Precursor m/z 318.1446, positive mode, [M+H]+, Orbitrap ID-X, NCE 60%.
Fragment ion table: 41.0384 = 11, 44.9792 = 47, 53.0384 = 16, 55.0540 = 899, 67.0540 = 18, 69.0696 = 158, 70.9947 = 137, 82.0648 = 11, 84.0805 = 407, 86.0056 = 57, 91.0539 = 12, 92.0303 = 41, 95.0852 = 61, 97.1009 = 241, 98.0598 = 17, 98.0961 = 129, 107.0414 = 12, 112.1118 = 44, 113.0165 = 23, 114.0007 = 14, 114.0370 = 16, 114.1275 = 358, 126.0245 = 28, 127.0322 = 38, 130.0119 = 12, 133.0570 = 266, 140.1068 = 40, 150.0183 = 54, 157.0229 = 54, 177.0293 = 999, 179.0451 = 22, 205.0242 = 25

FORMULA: C14H21F2N3OS
SMILES: CC1CCCN(C(=O)Cc2csc(NCC(F)F)n2)C1C
